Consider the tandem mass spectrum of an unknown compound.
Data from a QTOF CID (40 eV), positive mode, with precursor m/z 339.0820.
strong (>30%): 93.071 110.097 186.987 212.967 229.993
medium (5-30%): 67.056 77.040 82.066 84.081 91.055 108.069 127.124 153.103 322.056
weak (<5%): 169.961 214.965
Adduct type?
[M+H]+
So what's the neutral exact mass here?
338.0742
Identify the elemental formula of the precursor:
C14H20BrN4O+
Peak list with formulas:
229.993 C7H9BrN3O+, 212.967 C7H6BrN2O+, 186.987 C6H8BrN2+, 127.124 C7H15N2+, 110.097 C7H12N+, 93.071 C7H9+, 91.055 C7H7+, 77.040 C6H5+
Any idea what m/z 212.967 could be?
C7H6BrN2O+
Which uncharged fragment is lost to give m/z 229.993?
C7H11N
Peaks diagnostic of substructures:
84.081 = tetrahydropyridinium (piperidine type)
Which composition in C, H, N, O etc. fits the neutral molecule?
C14H19BrN4O
double_bond_equivalents:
7
Can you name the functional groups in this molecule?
secondary amine; urea; pyridine; piperidine; pyrrolidine; aryl bromide
Resolved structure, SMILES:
Cc1ncc(Br)cc1NC(=O)NC1CC2CCC(C1)N2
